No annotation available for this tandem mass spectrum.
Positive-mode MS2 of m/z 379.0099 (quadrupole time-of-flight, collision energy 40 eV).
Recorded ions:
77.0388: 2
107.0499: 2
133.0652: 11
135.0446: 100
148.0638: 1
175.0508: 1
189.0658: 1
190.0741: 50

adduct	[M+H]+
neutral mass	378.0015
precursor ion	C16H13BrFN2O3+
fragments	190.0741 C10H10N2O2+
formula	C16H12BrFN2O3
rdbe	11
groups	methoxy; benzene ring; aryl fluoride; aryl bromide
smiles	C(Oc1ccc(Br)cc1F)c1nnc(-c2ccc(OC)cc2)o1
